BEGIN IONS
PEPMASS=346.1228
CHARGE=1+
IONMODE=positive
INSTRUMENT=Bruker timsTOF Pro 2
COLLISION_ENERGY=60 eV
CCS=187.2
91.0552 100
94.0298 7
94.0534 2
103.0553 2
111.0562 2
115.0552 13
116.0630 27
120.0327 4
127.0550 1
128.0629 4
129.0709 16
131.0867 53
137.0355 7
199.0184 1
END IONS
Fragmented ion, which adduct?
[M+H]+
Neutral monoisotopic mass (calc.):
345.1147
What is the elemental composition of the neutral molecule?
C17H19N3O3S
Top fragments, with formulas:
131.0867 C10H11+; 129.0709 C10H9+; 128.0629 C10H8+; 120.0327 C6H4N2O+; 116.0630 C9H8+; 115.0552 C9H7+; 94.0298 C5H4NO+; 91.0552 C7H7+
Compound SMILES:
CCC1c2ccccc2CN1C(=O)Nc1cc(S(C)(=O)=O)ccn1
Name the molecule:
1-ethyl-N-(4-methanesulfonylpyridin-2-yl)-2,3-dihydro-1H-isoindole-2-carboxamide
